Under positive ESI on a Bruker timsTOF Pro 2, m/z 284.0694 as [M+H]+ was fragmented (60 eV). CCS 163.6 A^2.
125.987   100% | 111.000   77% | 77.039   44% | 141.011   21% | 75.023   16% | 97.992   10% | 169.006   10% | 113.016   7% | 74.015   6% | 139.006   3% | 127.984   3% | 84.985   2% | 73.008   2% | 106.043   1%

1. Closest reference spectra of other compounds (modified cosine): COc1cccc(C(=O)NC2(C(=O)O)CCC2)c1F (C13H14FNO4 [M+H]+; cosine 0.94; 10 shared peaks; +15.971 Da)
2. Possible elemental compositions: C12H14FN3S2 (+2.8 ppm), C13H14ClNO4 (+3.5 ppm), C8H12ClF2N5O2 (-9.3 ppm); 40 CHNOPSFCl formulas within 10 ppm
3. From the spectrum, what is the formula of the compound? C13H14ClNO4
4. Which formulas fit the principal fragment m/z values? 169.006 C8H6ClO2+, 141.011 C7H6ClO+, 125.987 C6H3ClO+, 113.016 C6H6Cl+, 111.000 C6H4Cl+, 97.992 C5H3Cl+, 77.039 C6H5+, 75.023 C6H3+
5. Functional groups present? carboxylic acid, amide, methoxy, benzene ring, pyrrolidine, aryl chloride
6. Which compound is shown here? 1-(4-chloro-3-methoxybenzoyl)pyrrolidine-3-carboxylic acid
7. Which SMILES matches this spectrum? COc1cc(C(=O)N2CCC(C(=O)O)C2)ccc1Cl
